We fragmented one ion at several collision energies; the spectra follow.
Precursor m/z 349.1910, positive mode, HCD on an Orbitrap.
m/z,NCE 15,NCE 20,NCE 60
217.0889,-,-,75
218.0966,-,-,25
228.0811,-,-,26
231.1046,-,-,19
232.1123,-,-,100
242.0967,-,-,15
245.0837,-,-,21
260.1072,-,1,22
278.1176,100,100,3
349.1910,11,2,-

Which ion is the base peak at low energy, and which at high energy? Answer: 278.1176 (C18H16NO2+) and 232.1123 (C17H14N+), respectively.
Which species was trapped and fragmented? [M+H]+
Deduce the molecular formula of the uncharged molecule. C22H24N2O2
Compound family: Benzene and substituted derivatives / Styrenes
Annotation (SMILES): Cc1ccc(C(=CCN2CCCC2)c2cccc(C=CC(=O)O)n2)cc1
Which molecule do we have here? Acrivastine
